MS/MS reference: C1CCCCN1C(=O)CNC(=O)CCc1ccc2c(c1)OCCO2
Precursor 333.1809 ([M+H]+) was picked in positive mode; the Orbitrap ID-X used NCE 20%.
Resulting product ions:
(86.0960,100) (C5H12N+); (143.1176,9) (C7H15N2O+); (149.0595,2) (C9H9O2+); (191.0701,4) (C11H11O3+); (220.0970,4) (C12H14NO3+); (248.0918,6) (C13H14NO4+)
